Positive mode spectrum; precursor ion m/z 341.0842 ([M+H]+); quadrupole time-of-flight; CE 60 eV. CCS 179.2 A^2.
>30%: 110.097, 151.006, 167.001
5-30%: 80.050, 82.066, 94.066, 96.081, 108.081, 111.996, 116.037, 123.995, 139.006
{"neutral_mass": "340.0761", "precursor_ion": "C14H18ClN4O2S+", "fragments": "151.006 C7H4ClN2+; 110.097 C7H12N+; 96.081 C6H10N+", "formula": "C14H17ClN4O2S", "rdbe": "8", "groups": "secondary amine; sulfonamide; pyridine; pyrrolidine; aryl chloride", "smiles": "O=S(=O)(c1c[nH]c2ncc(Cl)cc12)N1CCC2(CCCN2)C1"}
